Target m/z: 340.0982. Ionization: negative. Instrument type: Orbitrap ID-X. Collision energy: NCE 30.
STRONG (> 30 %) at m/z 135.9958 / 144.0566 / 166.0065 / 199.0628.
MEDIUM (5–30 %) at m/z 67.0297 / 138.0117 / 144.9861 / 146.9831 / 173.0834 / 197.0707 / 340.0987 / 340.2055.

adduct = [M-H]-
neutral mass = 341.1043
formula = C17H16ClN5O
smiles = O=C(NCc1cccc(Cl)c1)NCc1ccnc(-n2ccnc2)c1
